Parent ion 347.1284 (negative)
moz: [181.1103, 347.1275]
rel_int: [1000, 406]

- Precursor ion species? [M-H]-
- Neutral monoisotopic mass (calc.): 348.1353
- So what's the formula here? C17H21ClN4O2
- Give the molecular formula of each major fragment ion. 181.1103 C8H13N4O-
- Substructures: amide; benzene ring; aryl chloride
- Output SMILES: Cc1nnc(C2OCCC2CNC(=O)Cc2cccc(C)c2Cl)[nH]1
- MS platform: Bruker timsTOF Pro 2
- Collision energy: 20 eV
- CCS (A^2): 194.2
